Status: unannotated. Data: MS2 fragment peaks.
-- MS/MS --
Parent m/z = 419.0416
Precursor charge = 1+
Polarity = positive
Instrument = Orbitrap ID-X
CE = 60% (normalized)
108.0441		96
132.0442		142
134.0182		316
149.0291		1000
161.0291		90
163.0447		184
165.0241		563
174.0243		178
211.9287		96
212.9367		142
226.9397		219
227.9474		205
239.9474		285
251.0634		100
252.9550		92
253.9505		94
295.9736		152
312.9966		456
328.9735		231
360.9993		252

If [M+H]+ is correct, the neutral compound is 419.0416 - 1.0073 = 418.0343 Da.
Elemental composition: C19H19BrN2O2S, -1.8 ppm, RDBE 11.
Fragments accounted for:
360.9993 C16H14BrN2OS+, loss of C3H6O
328.9735 C15H10BrN2S+, loss of C4H10O2
295.9736 C12H11BrNOS+, loss of C7H9NO
253.9505 C9H7BrN2S+, loss of C10H13O2
251.0634 C15H11N2S+, loss of C4H9BrO2
174.0243 C9H6N2S+, loss of C10H14BrO2
Hence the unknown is COc1ccccc1N=c1scc(-c2ccc(Br)cc2)n1CCCO, corresponding to C19H19BrN2O2S.
